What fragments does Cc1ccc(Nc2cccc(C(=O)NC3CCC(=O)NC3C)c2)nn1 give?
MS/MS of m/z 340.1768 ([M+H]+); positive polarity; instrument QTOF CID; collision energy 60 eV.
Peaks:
DOMINANT (30-100%): 143.0620 [C9H7N2+] 156.0688 [C10H8N2+] 184.0878 [C11H10N3+] | INTERMEDIATE (5-30%): 116.0496 [C8H6N+] 142.0543 [C9H6N2+] 155.0608 [C10H7N2+] 169.0641 [C12H9O+] 183.0795
